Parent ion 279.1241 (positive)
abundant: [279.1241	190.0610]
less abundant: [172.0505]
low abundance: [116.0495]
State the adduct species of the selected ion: [M+H]+
Neutral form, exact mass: 278.1168
Formula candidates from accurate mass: C16H14N4O (+0.2 ppm), C10H19ClF4N2 (-1.7 ppm), C16H22S2 (+1.9 ppm); 10 CHNOPSFCl formulas within 5 ppm
Formula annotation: C16H14N4O
Best-matching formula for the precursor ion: C16H15N4O+
Annotated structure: O=C(NCc1ccccc1)c1cc(-c2ccncc2)n[nH]1
Which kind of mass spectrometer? Orbitrap ID-X
Energy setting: 20% (normalized)
